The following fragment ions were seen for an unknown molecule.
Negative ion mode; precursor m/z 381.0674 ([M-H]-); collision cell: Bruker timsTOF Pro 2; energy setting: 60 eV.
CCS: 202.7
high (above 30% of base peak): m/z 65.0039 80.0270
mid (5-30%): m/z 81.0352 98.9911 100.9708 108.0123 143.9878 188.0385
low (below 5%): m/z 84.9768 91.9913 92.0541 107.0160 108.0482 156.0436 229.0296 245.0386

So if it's [M-H]-, the molecule itself is 381.0674 + 1.0073 = 382.0747 Da.
Accurate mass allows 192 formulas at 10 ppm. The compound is C17H19ClN2O4S (-1.9 ppm, 9 rings plus double bonds).
Going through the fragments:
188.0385 C7H10NO3S-, loss of C10H8ClNO
108.0123 C2H6NO2S-, loss of C15H12ClNO2
98.9911 C4H3OS-, loss of C13H15ClN2O3
81.0352 C5H5O-, loss of C12H13ClN2O3S
65.0039 C4HO-, loss of C13H17ClN2O3S
ID: Cc1oc(C(=O)NC2CC2c2cccc(Cl)c2)cc1S(=O)(=O)N(C)C  FORMULA: C17H19ClN2O4S
